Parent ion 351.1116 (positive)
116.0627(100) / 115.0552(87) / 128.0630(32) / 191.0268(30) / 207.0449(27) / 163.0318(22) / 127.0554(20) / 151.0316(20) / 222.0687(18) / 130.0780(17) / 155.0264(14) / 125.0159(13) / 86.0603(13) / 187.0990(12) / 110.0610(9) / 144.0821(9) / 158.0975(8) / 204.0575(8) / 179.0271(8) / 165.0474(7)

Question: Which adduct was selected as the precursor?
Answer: [M+H]+
Question: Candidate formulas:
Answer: C17H19ClN2O4 (+2.8 ppm), C10H21F3N4O2S2 (-4.2 ppm), C9H23ClN4O6S (+4.7 ppm); 106 CHNOPSFCl formulas within 10 ppm
Question: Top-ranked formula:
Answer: C17H19ClN2O4
Question: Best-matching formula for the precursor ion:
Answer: C17H20ClN2O4+
Question: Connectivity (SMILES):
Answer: Cc1noc(C)c1N(C)C(=O)CC(C)(C(=O)O)c1ccc(Cl)cc1
Question: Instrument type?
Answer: Bruker timsTOF Pro 2
Question: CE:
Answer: 60 eV
Question: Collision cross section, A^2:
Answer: 174.7
